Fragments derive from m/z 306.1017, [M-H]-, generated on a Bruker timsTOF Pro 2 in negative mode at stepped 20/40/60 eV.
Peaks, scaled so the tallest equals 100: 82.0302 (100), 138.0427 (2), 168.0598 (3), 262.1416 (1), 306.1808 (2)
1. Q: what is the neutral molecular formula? C15H18ClN3O2
2. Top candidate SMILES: Cc1cc(CNC(=O)C(c2ccc(Cl)cc2)N(C)C)no1
